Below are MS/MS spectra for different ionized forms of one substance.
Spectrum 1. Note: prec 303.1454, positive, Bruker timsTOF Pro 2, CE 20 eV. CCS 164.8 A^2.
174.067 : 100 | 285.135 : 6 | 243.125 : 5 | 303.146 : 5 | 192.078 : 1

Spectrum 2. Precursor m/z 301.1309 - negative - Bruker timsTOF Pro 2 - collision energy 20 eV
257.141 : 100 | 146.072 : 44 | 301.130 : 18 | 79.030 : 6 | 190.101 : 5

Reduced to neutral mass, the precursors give 302.1381 from 303.1454 as [M+H]+, 302.1382 from 301.1309 as [M-H]-.
Q: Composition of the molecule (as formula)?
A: C15H18N4O3
Q: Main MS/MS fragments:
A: from the [M-H]- precursor, 257.141 C14H17N4O-; 146.072 C8H8N3-; 79.030 C4H3N2-
Q: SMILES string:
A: Cn1ncc(C(=O)N2CCCC2CC(=O)O)c1-n1cccc1
